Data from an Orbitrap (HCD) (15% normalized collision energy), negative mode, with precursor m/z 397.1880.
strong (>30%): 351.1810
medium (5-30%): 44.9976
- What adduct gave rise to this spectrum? [M+HCOO]-
- Monoisotopic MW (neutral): 352.1899
- Formulas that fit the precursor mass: C12H25F5N4O2 (+0.1 ppm), C20H24N4O2 (-0.4 ppm), C11H26FN8O2P (-0.7 ppm), C15H24F4N4O (+3.3 ppm); 19 CHNOPSFCl formulas within 5 ppm
- Which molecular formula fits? C20H24N4O2
- State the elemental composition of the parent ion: C21H25N4O4-
- Resolved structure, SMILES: Cc1oc(-c2ccc(NC(=O)CC(C)(C)C)cc2)nc1Cn1cccn1
- Identify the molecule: 3,3-DIMETHYL-N-(4-{5-METHYL-4-[(1H-PYRAZOL-1-YL)METHYL]-1,3-OXAZOL-2-YL}PHENYL)BUTANAMIDE
